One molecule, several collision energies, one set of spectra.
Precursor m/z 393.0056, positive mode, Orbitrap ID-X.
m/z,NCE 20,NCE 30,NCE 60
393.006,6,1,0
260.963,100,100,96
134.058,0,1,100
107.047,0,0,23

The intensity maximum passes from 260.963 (C6H6IN4+) at low energy to 134.058 (C6H6N4+) at high energy.
Adduct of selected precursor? [M+H]+. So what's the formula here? C11H13IN4O4. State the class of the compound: Nucleosides, nucleotides, and analogues > Pyrrolopyrimidine nucleosides and nucleotides. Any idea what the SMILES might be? OCC1OC(n2cc(I)c3c(N)ncnc32)C(O)C1O. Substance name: 5-Iodotubercidin.
